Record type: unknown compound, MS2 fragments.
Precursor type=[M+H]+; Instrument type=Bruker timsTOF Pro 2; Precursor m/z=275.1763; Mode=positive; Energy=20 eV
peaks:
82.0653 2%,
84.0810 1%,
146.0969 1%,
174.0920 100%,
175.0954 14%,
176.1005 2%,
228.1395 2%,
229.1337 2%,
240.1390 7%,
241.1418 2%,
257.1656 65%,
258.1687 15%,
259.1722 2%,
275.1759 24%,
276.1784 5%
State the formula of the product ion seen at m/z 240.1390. C16H18NO+. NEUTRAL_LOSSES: H2O (water) to 257.1656. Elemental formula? C16H22N2O2. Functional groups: lactam, alcohol, secondary amine, benzene ring. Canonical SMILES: O=C1CCCN1c1cccc(CNCC2(O)CCC2)c1.
